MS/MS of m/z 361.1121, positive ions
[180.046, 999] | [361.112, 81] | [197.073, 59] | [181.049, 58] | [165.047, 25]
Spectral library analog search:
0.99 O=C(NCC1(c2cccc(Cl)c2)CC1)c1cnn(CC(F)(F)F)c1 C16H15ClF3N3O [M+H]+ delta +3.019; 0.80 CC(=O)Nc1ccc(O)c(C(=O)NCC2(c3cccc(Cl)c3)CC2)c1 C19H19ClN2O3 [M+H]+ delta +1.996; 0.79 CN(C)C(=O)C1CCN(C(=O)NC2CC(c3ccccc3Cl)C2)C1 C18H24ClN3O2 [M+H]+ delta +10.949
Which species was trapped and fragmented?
[M+H]+
Which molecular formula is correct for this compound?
C19H18ClFN2O2
Which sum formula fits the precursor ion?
C19H19ClFN2O2+
Major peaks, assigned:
180.046 C9H7FNO2+
Translate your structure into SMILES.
C1(CNC(=O)c2ccc(F)c(NC(C)=O)c2)(c2cccc(Cl)c2)CC1
Which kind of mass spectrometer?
Bruker timsTOF Pro 2
Which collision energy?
20 eV
Collision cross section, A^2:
184.2
